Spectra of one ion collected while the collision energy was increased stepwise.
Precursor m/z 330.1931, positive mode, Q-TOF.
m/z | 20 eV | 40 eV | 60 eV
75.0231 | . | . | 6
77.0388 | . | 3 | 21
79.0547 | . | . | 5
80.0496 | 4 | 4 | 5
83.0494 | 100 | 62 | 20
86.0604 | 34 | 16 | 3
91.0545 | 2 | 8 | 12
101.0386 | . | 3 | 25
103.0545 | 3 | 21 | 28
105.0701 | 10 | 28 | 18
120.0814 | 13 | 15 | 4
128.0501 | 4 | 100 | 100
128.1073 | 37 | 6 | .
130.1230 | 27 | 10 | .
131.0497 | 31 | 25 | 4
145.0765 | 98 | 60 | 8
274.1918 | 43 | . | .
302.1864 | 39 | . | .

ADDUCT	[M+H]+
FRAGMENTS	131.0497 C9H7O+; 130.1230 C7H16NO+; 128.1073 C7H14NO+; 120.0814 C8H10N+; 105.0701 C8H9+; 103.0545 C8H7+; 101.0386 C8H5+; 91.0545 C7H7+
FORMULA	C17H23N5O2
NAME	N-ethyl-N-[(oxolan-3-yl)methyl]-3-phenyl-2-(1H-1,2,3,4-tetrazol-1-yl)propanamide
SMILES	CCN(CC1CCOC1)C(=O)C(Cc1ccccc1)n1cnnn1
